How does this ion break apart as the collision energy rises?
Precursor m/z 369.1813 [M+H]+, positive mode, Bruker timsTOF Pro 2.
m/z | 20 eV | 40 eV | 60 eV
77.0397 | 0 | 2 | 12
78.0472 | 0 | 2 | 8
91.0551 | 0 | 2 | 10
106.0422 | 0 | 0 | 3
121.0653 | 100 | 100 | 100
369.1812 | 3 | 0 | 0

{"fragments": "121.0653 C8H9O+; 91.0551 C7H7+; 77.0397 C6H5+", "formula": "C21H24N2O4", "smiles": "COc1ccc(CN2CCCN(C(=O)c3cccc(C(=O)O)c3)CC2)cc1"}
